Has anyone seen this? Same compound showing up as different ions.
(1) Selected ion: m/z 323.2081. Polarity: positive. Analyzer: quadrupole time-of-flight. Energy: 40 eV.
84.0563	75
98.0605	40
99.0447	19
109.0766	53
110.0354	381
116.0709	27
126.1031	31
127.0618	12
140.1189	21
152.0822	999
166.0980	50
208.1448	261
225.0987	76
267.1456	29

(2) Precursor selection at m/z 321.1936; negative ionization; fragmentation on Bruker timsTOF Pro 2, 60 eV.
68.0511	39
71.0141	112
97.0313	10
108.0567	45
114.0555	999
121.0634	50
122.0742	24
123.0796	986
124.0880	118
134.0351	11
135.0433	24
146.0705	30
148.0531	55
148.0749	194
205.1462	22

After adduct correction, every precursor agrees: 322.2008 from 323.2081 as [M+H]+, 322.2009 from 321.1936 as [M-H]-.
FORMULA	C16H26N4O3
FRAGMENTS	from the [M+H]+ precursor, 225.0987 C9H13N4O3+; 208.1448 C11H18N3O+; 166.0980 C8H12N3O+; 152.0822 C7H10N3O+; 109.0766 C6H9N2+
SMILES	CC(C)Cn1ncc(NC(=O)NC2CC(C(=O)O)C2)c1C(C)C
